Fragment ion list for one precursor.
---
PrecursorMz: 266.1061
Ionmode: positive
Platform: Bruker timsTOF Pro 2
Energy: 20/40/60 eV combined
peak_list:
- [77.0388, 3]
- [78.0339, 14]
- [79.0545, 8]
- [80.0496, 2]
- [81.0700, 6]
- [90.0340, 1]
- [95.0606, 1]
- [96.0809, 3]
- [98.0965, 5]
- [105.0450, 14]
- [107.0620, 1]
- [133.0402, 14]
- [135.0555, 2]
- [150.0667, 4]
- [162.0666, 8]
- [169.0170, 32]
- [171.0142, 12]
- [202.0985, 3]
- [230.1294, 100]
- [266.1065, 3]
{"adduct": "[M+H]+", "formula": "C13H16ClN3O", "smiles": "Cc1c(Cl)cncc1NC(=O)N1CCCC2CC21"}
